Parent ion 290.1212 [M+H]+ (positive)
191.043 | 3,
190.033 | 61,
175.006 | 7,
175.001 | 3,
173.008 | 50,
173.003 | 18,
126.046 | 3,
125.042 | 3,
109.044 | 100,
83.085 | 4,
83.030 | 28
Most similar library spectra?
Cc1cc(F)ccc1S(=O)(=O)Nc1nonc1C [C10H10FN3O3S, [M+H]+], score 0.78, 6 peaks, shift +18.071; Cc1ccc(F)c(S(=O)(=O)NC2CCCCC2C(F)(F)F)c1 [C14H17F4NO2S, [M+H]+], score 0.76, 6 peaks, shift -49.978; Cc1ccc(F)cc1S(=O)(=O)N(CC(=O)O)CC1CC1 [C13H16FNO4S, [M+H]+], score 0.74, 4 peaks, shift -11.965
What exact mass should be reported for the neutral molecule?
289.1148
Which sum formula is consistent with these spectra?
C13H20FNO3S
Exercise: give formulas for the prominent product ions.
190.033 C7H9FNO2S+; 173.008 C7H6FO2S+; 109.044 C7H6F+; 83.085 C6H11+
Anything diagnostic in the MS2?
109.044 = fluorobenzyl
What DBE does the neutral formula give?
4
Give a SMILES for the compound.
Cc1cccc(S(=O)(=O)NC(CO)C(C)(C)C)c1F
MS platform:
Bruker timsTOF Pro 2
Energy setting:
stepped 20/40/60 eV
CCS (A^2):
158.3
